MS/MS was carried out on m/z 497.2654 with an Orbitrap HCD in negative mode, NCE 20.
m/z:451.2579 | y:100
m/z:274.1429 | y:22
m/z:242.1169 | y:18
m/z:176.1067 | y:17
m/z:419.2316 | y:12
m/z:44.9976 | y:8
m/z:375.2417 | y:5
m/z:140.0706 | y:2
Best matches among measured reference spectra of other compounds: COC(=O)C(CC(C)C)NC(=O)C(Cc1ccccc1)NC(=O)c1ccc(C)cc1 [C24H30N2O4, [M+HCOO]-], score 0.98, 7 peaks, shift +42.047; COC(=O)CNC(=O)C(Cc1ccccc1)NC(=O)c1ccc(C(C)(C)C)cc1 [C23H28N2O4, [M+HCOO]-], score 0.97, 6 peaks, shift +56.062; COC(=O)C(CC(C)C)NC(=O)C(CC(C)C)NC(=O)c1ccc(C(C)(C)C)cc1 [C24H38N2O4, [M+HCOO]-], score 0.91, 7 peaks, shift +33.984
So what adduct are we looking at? [M+HCOO]-
Formula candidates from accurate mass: C19H37F5N2O4 (-0.3 ppm), C27H36N2O4 (-0.7 ppm), C14H35F3N8O5 (-2.3 ppm), C18H35F3N8S (+3.2 ppm), C25H41O5P (-4.3 ppm); 43 CHNOPSFCl formulas within 5 ppm
What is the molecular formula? C27H36N2O4
What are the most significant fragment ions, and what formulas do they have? 44.9976 CHO2-
Present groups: ester, amide, methoxy, benzene ring
What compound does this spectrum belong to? methyl N-((4-tert-butylphenyl)carbonyl)phenylalanylleucinate
Connectivity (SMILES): COC(=O)C(CC(C)C)NC(=O)C(Cc1ccccc1)NC(=O)c1ccc(C(C)(C)C)cc1
